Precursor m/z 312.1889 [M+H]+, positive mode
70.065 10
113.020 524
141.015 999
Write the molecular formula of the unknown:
C16H23F2N3O
Which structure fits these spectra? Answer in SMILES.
CC(CNC(=O)c1ccc(F)c(F)c1)CN1CCN(C)CC1
MS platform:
Bruker timsTOF Pro 2
CE:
60 eV
Collision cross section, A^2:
172.5
